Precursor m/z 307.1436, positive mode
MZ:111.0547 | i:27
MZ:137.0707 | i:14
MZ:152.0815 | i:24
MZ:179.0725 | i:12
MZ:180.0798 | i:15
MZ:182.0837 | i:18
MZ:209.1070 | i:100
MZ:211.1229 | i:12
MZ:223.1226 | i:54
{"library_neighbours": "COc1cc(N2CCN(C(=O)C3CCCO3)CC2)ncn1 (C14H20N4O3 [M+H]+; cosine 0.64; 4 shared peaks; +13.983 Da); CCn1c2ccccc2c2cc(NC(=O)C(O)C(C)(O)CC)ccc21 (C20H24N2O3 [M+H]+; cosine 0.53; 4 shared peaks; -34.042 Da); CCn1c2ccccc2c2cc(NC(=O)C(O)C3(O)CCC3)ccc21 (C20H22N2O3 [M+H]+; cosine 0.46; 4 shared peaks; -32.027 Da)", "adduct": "[M+H-H2O]+", "formula": "C19H20N2O3", "fragments": "223.1226 C15H15N2+; 209.1070 C14H13N2+; 182.0837 C12H10N2+", "rdbe": "11", "smiles": "CCn1c2ccccc2c2cc(NC(=O)CCCC(=O)O)ccc21", "name": "5-[(9-ethyl-9H-carbazol-3-yl)amino]-5-oxopentanoic acid", "instrument": "Orbitrap ID-X", "collision_energy": "NCE 60%"}
